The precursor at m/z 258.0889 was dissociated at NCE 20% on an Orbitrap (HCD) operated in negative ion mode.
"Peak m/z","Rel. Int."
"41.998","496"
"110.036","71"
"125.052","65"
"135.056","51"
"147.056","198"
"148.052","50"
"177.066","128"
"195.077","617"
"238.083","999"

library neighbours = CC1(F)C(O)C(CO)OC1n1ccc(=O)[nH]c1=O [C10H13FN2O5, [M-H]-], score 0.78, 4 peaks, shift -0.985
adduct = [M-H]-
candidate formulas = C7H19Cl2N5O (-1.9 ppm), C10H14FN3O4 (-2.5 ppm), C11H15F2N3S (+2.7 ppm); 10 CHNOPSFCl formulas within 5 ppm
formula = C10H14FN3O4
precursor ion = C10H13FN3O4-
fragments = 238.083 C10H12N3O4-, 195.077 C9H11N2O3-, 41.998 CNO-
neutral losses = FH (hydrogen fluoride) to 238.083
class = Pyrimidine 2-deoxyribonucleosides
smiles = CC1(F)C(O)C(CO)OC1n1ccc(N)nc1=O
